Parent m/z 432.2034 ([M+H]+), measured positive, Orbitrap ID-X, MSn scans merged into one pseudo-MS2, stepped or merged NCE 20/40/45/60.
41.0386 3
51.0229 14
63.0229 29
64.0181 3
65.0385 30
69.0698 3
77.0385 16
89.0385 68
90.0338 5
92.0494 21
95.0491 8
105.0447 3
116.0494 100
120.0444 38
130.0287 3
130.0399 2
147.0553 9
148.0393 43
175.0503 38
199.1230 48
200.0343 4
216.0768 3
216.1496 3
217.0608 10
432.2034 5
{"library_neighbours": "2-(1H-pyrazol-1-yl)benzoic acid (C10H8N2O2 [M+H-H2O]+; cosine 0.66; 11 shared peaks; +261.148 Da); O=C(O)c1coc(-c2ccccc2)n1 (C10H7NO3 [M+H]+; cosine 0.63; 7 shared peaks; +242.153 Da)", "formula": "C24H25N5O3", "diagnostic_ions": "77.0385 = phenyl", "rdbe": "15", "groups": "amide, lactam, tertiary amine, nitrile, benzene ring, piperidine", "smiles": "c12ccccc1C(=O)NC(CC(=O)NC1CCN(Cc3ccc(C#N)cc3)CC1)C(=O)N2"}
